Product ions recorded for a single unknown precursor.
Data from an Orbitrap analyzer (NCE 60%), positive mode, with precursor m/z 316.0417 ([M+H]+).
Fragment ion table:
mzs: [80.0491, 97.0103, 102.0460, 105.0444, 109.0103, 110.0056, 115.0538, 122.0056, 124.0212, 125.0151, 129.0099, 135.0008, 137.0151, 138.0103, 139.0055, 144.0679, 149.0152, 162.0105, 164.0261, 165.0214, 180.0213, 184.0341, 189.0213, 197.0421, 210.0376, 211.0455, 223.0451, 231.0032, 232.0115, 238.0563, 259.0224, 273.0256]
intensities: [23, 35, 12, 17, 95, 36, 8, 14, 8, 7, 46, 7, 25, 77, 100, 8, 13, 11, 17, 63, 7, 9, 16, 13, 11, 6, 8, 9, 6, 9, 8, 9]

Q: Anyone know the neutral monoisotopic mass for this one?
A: 315.0345
Q: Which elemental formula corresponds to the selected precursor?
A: C14H11ClN5S+
Q: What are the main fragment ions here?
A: 164.0261 C9H7ClN+; 122.0056 C6H4NS+; 109.0103 C6H5S+
Q: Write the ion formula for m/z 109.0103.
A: C6H5S+
Q: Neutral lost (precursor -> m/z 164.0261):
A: C5H4N4S
Q: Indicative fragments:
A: 125.0151 = chlorobenzyl
Q: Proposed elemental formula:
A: C14H10ClN5S
Q: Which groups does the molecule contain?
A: benzene ring; thiophene; aryl chloride
Q: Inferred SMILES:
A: Clc1ccc(C2C=C(c3cccs3)Nc3nnnn32)cc1
Q: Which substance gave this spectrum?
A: 7-(4-chlorophenyl)-5-(2-thienyl)-4,7-dihydrotetraazolo[1,5-a]pyrimidine
